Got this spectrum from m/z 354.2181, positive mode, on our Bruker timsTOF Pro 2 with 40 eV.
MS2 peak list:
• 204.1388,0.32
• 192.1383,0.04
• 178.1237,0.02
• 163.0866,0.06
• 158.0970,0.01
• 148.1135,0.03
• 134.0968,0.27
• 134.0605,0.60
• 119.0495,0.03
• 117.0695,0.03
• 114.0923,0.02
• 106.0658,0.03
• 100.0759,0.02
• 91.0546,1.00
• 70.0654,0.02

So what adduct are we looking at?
[M+H]+
Formula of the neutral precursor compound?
C21H27N3O2
Canonical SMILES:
NC(=O)c1cccc(CNCC2CN(Cc3ccccc3)CCCO2)c1
